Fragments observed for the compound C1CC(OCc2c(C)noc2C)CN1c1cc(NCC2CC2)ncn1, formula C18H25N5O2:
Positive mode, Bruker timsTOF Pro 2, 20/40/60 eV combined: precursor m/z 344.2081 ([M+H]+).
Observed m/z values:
# abundant [> 30 %]
344.2087
# less abundant [5–30 %]
235.1561	110.0606	181.1092	217.1455	68.0505
# low abundance [≤ 5 %]
177.1141	163.0984	210.1095	233.1408	123.0672	193.1091
Collision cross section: 178.2
